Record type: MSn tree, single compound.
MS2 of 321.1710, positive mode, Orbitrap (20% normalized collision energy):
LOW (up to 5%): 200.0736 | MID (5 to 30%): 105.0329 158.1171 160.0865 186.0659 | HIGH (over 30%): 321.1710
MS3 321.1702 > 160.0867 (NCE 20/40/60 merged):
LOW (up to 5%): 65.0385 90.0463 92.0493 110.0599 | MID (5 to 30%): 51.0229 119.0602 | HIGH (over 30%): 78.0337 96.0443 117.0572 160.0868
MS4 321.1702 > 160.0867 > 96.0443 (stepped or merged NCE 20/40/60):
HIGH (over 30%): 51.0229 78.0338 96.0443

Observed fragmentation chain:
C19H21N4O+ -(C10H11NO)-> C9H10N3+
1. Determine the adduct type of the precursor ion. [M+H]+
2. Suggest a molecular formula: C19H20N4O
3. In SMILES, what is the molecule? Cc1cc(C)c(NC(=O)c2cnn(-c3ccccn3)c2C)c(C)c1
